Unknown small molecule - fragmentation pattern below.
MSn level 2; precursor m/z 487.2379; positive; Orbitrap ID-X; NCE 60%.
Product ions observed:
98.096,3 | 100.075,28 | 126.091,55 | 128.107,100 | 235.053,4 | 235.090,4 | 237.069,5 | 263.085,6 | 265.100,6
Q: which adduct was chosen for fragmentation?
[M+H]+
Elemental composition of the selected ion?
C25H35N4O4S+
Which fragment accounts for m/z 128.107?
C7H14NO+
Mass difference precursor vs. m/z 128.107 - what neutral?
C18H21N3O3S
What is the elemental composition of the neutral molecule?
C25H34N4O4S
Proposed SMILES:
COc1ccc(C)cc1NC(=O)CSc1nc(=O)n(CCCN2CCOCC2)c2c1CCCC2
